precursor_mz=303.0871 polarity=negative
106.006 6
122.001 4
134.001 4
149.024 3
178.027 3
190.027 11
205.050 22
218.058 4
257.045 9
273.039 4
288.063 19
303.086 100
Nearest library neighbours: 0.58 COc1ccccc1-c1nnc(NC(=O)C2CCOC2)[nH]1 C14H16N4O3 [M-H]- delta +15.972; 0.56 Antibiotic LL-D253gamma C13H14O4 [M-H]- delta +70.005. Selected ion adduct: [M-H]-. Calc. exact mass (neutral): 304.0947. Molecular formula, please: C16H16O6. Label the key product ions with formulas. 288.063 C15H12O6-, 257.045 C14H9O5-, 218.058 C12H10O4-, 205.050 C11H9O4-, 190.027 C10H6O4-, 134.001 C7H2O3-, 122.001 C6H2O3-, 106.006 C6H2O2-. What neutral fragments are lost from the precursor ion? CH3 (a methyl radical) to 288.063. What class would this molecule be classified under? Organoheterocyclic compounds > Benzofurans. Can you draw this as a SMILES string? C12(Oc3cc(OC)cc(O)c3C1=O)C(OC)=CC(=O)CC2C. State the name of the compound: 4-Hydroxy-2',6-dimethoxy-6'-methyl-3H,4'H-spiro[1-benzofuran-2,1'-cyclohex[2]ene]-3,4'-dione. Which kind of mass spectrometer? Orbitrap ID-X. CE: stepped or merged NCE 20/45/60.
